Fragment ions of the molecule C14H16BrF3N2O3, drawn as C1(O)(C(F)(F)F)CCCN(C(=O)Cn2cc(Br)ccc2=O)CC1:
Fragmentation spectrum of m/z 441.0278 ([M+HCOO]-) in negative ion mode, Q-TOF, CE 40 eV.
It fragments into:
78.9185 (871, Br-), 171.9406 (205, C5H3BrNO-), 185.9554 (999, C6H5BrNO-), 325.0175 (171, C11H13BrF3N2O-)
CCS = 183.7
